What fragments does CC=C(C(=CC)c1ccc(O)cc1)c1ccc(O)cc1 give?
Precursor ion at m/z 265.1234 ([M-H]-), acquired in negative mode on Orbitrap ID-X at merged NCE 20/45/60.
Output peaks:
Large, above 30% of base peak: [93.0340 [C6H5O-]; 265.1221 [C18H17O2-]]
Medium, 5-30%: [235.0754 [C16H11O2-]; 249.0912 [C17H13O2-]]
Small, below 5%: [117.0339 [C8H5O-]; 147.0809; 221.0599]
